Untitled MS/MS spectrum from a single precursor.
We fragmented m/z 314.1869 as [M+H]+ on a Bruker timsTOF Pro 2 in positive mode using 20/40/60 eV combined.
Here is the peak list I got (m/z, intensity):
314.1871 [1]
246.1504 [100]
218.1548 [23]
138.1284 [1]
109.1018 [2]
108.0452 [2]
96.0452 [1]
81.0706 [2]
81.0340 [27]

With [M+H]+ as the ion type, we get M = 314.1869 - 1.0073 = 313.1796.
Elemental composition C18H23N3O2 (+1.9 ppm, RDBE 9), picked from 26 formulas within 10 ppm.
How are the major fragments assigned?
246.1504 C15H20NO2+, loss of C3H4N2
218.1548 C14H20NO+, loss of C4H4N2O
81.0340 C5H5O+, loss of C13H19N3O
Explained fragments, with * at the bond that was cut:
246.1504 *Cc1ccc(C(=O)N2CC(C)(C)C3CCCC32)o1
81.0340 *Cc1ccc(*)o1
What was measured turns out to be CC1(C)CN(C(=O)c2ccc(Cn3cccn3)o2)C2CCCC21, i.e. C18H23N3O2.
